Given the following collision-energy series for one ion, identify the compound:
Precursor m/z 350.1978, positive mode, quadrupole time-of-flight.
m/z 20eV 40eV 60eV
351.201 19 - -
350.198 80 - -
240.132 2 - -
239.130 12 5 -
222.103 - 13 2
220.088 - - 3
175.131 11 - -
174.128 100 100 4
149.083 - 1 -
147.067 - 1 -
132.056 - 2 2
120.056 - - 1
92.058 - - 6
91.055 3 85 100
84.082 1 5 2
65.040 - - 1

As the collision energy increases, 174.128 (C12H16N+) gives way to 91.055 (C7H7+) as the dominant ion.
Question: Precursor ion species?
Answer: [M+H]+
Question: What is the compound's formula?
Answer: C20H23N5O
Question: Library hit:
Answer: 1-benzyl-N-({3H-imidazo[4,5-b]pyridin-2-yl}methyl)piperidine-2-carboxamide
Question: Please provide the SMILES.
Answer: O=C(NCc1nc2cccnc2[nH]1)C1CCCCN1Cc1ccccc1
